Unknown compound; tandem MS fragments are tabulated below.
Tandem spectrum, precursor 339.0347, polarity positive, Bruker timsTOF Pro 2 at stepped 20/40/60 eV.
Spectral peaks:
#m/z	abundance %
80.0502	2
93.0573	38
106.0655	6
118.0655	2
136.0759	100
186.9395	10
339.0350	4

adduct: [M+H]+
formula: C14H15BrN2O3
smiles: Cc1cc(Br)oc1C(=O)NC(CO)Cc1ccncc1
